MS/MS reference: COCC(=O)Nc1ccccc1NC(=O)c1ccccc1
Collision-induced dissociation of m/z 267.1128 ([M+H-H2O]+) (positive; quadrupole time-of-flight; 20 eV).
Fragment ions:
77.038:9 C6H5+ | 105.034:100 C7H5O+ | 131.060:6 C8H7N2+
CCS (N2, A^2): 157.3
